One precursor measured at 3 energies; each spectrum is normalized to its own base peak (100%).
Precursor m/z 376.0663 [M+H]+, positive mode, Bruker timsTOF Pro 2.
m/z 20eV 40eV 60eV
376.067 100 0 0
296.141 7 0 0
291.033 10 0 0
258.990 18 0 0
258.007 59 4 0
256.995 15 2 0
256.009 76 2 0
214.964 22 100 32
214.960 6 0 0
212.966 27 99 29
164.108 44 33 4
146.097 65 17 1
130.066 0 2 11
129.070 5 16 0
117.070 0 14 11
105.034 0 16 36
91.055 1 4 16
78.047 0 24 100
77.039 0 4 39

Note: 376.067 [C17H19BrN3O2+] is the top peak at low CE, replaced by 78.047 [C6H6+] once the energy is high.
- Determine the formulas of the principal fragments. 256.009 C9H11BrN3O+; 212.966 C7H6BrN2O+; 164.108 C10H14NO+; 146.097 C10H12N+; 130.066 C9H8N+; 129.070 C10H9+; 117.070 C9H9+; 105.034 C7H5O+
- Chemical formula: C17H18BrN3O2
- What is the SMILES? Brc1c(C2CC2)n[nH]c1C(=O)N1CCOC(c2ccccc2)C1
